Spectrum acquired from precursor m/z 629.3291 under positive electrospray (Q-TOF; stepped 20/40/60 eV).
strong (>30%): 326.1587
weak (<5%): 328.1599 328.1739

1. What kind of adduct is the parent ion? [2M+Na]+
2. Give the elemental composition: C15H21N5O2
